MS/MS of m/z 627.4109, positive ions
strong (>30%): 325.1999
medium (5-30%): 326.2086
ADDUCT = [2M+Na]+
FORMULA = C17H26N4O
INSTRUMENT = Bruker timsTOF Pro 2
COLLISION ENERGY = 20 eV
CCS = 255.5
